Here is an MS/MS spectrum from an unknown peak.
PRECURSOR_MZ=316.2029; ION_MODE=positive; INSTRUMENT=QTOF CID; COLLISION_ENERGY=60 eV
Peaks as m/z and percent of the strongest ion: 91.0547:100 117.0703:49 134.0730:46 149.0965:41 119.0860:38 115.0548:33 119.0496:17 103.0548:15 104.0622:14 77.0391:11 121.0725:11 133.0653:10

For [M+H]+ the neutral molecule weighs 316.2029 - 1.0073 = 315.1956.
Even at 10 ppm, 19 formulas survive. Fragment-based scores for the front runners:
C18H25N3O2 +3.0 ppm, 97%
C13H26ClN7 +5.7 ppm, 72%
C11H22FN9O +7.9 ppm, 89%
C23H25N -9.8 ppm, 68%
Highest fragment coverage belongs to C18H25N3O2, which deviates by +3.0 ppm and has RDBE 8.
Consistent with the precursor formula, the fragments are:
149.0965 C10H13O+, loss of C8H13N3O
134.0730 C7H8N3+, loss of C11H18O2
119.0860 C9H11+, loss of C9H15N3O2
119.0496 C8H7O+, loss of C10H19N3O
117.0703 C9H9+, loss of C9H17N3O2
115.0548 C9H7+, loss of C9H19N3O2
104.0622 C8H8+, loss of C10H18N3O2
103.0548 C8H7+, loss of C10H19N3O2
91.0547 C7H7+, loss of C11H19N3O2; benzyl/tropylium
Observed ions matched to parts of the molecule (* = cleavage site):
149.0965 *C(C)c1ccc(OC)c(C)c1
119.0860 *c1ccc(C(*)C)cc1C
119.0496 *c1ccc(OC)c(C)c1
117.0703 *c1ccc(C(*)C)cc1C
Assigned: {[(2R,3S)-2-(1H-imidazol-2-yl)oxolan-3-yl]methyl}[1-(4-methoxy-3-methylphenyl)ethyl]amine / C18H25N3O2 / COc1ccc(C(C)NCC2CCOC2c2ncc[nH]2)cc1C
